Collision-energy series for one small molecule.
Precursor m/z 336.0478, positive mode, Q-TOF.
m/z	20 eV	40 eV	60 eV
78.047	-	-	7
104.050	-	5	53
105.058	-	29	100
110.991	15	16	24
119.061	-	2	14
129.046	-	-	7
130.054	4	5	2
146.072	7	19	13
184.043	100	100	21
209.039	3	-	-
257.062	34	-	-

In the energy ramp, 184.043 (C8H10NO2S+) starts as the base peak and 105.058 (C7H7N+) ends as it.
What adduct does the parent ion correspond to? [M+H]+. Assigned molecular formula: C14H13N3O3S2. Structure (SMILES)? c1cc(NCc2noc(-c3cccs3)n2)cc(S(C)(=O)=O)c1. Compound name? 3-methanesulfonyl-N-{[5-(thiophen-2-yl)-1,2,4-oxadiazol-3-yl]methyl}aniline.
